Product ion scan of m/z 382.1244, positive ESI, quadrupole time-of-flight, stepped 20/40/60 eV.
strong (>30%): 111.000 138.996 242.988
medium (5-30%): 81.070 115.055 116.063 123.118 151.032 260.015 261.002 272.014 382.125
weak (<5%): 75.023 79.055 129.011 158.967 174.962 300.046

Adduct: [M+H]+
Formula: C19H24ClNO3S
Fragments: 272.014 C11H11ClNO3S+; 260.015 C10H11ClNO3S+; 242.988 C10H8ClO3S+; 123.118 C9H15+; 111.000 C6H4Cl+; 81.070 C6H9+
Smiles: O=C(NC1CC1C1CCCCC1)C1(S(=O)(=O)c2ccc(Cl)cc2)CC1
